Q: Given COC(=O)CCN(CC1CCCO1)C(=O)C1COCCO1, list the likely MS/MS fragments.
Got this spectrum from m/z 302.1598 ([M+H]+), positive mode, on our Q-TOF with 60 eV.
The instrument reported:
Intense (above 30% of base peak): [70.0655 [C4H8N+] 87.0441 [C4H7O2+]]
Moderate (5-30%): [67.0545 [C5H7+] 68.0516 [C4H6N+] 69.0340 [C4H5O+] 72.0438 [C3H6NO+] 80.0482 [C5H6N+] 81.0570 [C5H7N+] 83.0486 [C5H7O+] 84.0449 [C4H6NO+] 84.0804 [C5H10N+] 85.0653 [C5H9O+] 86.0606 [C4H8NO+] 94.0653 [C6H8N+] 96.0819 [C6H10N+] 114.0922 [C6H12NO+]]
